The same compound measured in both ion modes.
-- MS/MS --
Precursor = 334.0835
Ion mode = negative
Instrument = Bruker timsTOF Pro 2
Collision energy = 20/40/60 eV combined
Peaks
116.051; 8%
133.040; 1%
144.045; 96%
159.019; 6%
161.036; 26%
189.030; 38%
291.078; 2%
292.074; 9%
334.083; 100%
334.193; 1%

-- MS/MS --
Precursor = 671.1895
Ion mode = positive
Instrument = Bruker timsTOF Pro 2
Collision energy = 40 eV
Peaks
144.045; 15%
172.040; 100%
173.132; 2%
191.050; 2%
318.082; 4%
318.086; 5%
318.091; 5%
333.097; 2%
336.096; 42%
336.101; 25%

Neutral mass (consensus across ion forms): 335.0908 from 334.0835 as [M-H]-; 335.0911 from 671.1895 as [2M+H]+
{"formula": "C18H13N3O4", "fragments": "from the [2M+H]+ precursor, 318.086 C18H12N3O3+; 172.040 C10H6NO2+; 144.045 C9H6NO+", "smiles": "c12ccc(NC(=O)c3cc4ccccc4c(=O)[nH]3)cc1NC(=O)CO2"}
